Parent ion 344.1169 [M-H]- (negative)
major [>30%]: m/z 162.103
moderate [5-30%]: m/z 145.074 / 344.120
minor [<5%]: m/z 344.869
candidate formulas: C18H20ClN3O2 (-0.7 ppm), C13H22F3NO4S (+5.8 ppm), C24H15N3 (-7.0 ppm), C11H23NO11 (-8.5 ppm); 64 CHNOPSFCl formulas within 10 ppm
formula: C18H20ClN3O2
smiles: COc1ccc(Cl)cc1CC(=O)N1CCc2nc[nH]c2C12CCC2
instrument: Bruker timsTOF Pro 2
collision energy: 20 eV
ccs: 200.4
